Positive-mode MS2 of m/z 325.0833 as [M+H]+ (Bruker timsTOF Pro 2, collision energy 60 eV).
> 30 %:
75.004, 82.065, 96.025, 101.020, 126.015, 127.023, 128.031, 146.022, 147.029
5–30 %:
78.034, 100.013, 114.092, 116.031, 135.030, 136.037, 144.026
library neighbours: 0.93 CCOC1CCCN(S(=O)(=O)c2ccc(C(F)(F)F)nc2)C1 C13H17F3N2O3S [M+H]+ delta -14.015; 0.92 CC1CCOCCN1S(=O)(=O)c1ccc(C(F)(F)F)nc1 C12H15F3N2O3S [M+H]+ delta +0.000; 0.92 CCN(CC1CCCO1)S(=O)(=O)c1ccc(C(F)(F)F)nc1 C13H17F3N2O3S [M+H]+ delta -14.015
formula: C12H15F3N2O3S
fragments: 146.022 C6H3F3N+, 128.031 C6H4F2N+, 126.015 C6H2F2N+, 82.065 C5H8N+, 78.034 C5H4N+
smiles: COCC1CCCN1S(=O)(=O)c1ccc(C(F)(F)F)nc1
